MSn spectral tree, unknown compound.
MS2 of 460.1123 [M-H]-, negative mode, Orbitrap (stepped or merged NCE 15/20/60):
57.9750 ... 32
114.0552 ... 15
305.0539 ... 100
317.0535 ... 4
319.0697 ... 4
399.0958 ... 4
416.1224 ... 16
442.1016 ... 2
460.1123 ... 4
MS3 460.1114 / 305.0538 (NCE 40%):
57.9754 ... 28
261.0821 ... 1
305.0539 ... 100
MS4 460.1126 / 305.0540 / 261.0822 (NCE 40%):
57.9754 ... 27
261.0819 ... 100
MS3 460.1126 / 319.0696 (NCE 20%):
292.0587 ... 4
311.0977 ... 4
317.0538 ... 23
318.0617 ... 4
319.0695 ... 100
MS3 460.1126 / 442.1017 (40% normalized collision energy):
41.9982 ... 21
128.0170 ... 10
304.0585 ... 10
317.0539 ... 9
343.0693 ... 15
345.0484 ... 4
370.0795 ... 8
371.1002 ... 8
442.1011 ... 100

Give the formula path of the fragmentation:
C25H19FN3O3S-, minus C7H9NO3 gives C18H10FN2S-, minus CS gives C17H10FN2-
C25H19FN3O3S-, minus C6H7NO3 gives C19H12FN2S-
C25H19FN3O3S-, minus H2O gives C25H17FN3O2S-
Formula: C25H20FN3O3S
Smiles: N#Cc1c(-c2ccc(F)cc2)cc(-c2ccccc2)nc1SCC(=O)N1CCCC1C(=O)O
Name: 1-({[3-cyano-4-(4-fluorophenyl)-6-phenyl-2-pyridinyl]sulfanyl}acetyl)proline
